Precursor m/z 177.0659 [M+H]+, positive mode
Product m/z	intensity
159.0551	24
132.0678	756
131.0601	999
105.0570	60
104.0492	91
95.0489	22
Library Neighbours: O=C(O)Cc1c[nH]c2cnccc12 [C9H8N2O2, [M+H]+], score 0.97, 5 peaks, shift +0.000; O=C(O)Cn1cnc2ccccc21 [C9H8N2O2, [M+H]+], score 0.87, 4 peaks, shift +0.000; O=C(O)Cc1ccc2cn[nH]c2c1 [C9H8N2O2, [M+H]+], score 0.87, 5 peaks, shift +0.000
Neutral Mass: 176.0586
Candidate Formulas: C9H8N2O2 (+0.3 ppm)
Formula: C9H8N2O2
Fragments: 132.0678 C8H8N2+, 131.0601 C8H7N2+
Neutral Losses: CH2O2 (formic acid (or H2O + CO)) to 131.0601
Smiles: O=C(O)Cc1ccc2nc[nH]c2c1
Instrument: Orbitrap ID-X
Collision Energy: NCE 60%
